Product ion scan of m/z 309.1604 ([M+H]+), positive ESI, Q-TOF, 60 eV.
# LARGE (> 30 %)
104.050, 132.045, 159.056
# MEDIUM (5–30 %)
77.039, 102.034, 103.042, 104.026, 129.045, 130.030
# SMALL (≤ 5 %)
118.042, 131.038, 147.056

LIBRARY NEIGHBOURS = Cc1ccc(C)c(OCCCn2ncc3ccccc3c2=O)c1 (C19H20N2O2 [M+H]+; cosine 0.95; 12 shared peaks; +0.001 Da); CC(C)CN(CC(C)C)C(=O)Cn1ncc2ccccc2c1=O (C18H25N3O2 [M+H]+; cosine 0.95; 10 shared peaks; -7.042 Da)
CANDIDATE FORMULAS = C19H20N2O2 (+2.1 ppm), C11H25ClN6S (-6.1 ppm), C15H26ClFO3 (-7.6 ppm); 26 CHNOPSFCl formulas within 10 ppm
FORMULA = C19H20N2O2
PRECURSOR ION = C19H21N2O2+
FRAGMENTS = 159.056 C9H7N2O+, 130.030 C8H4NO+, 129.045 C8H5N2+, 104.026 C7H4O+, 77.039 C6H5+
DIAGNOSTIC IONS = 77.039 = phenyl
GROUPS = benzene ring
SMILES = Cc1ccc(OCCCn2ncc3ccccc3c2=O)cc1C
NAME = 2-[3-(3,4-dimethylphenoxy)propyl]-1,2-dihydrophthalazin-1-one
